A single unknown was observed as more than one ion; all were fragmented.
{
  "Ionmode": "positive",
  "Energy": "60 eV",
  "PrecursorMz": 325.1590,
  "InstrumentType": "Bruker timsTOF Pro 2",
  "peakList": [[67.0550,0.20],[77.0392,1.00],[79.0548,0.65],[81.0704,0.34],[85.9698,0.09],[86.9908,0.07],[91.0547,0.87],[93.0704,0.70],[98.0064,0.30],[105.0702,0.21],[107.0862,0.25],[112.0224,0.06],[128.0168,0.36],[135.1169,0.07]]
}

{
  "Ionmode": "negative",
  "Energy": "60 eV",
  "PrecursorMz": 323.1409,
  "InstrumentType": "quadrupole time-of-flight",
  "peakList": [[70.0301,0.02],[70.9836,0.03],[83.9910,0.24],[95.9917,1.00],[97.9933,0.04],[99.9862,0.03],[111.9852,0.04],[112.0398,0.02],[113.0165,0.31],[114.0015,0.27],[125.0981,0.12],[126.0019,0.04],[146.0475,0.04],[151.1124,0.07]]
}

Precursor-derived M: 324.1517 from 325.1590 as [M+H]+, 324.1482 from 323.1409 as [M-H]-.
Q: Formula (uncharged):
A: C16H24N2O3S
Q: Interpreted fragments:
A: from the [M+H]+ precursor, 128.0168 C5H6NOS+; 93.0704 C7H9+; 91.0547 C7H7+; 79.0548 C6H7+; 77.0392 C6H5+
Q: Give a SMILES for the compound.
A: O=C(NCc1nc(CO)cs1)C1CC(O)(C2CCCCC2)C1
